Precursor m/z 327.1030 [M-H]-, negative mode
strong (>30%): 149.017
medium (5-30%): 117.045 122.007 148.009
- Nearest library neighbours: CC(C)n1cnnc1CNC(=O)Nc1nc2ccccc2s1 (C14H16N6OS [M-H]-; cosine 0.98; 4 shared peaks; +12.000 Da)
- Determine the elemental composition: C15H16N6OS
- Major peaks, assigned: 149.017 C7H5N2S-, 148.009 C7H4N2S-, 117.045 C7H5N2-
- Give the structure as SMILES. O=C(NCc1nnc2n1CCCC2)Nc1nc2ccccc2s1
- Identify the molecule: 1-(1,3-benzothiazol-2-yl)-3-({5H,6H,7H,8H-[1,2,4]triazolo[4,3-a]pyridin-3-yl}methyl)urea
- MS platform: Bruker timsTOF Pro 2
- Which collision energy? 60 eV
- Collision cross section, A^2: 179.5
